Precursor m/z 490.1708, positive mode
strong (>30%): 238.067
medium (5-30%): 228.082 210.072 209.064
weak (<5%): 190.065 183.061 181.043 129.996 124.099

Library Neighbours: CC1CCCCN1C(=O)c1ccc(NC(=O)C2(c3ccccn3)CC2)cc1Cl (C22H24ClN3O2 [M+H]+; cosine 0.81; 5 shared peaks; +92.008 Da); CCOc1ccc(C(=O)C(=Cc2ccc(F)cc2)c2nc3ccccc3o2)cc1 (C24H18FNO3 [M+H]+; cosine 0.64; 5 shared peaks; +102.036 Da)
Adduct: [M+H]+
Formula: C26H24FN5O2S
Fragments: 238.067 C15H9FNO+; 210.072 C14H9FN+
Groups: amide, tertiary amine, benzene ring, indole, piperazine, thiazole, aryl fluoride
Smiles: O=C(c1ccc2c(ccn2-c2ccc(F)cc2)c1)N1CC(N2CCN(C(=O)c3nccs3)CC2)C1
Instrument: Orbitrap ID-X
Collision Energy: 60% (normalized)
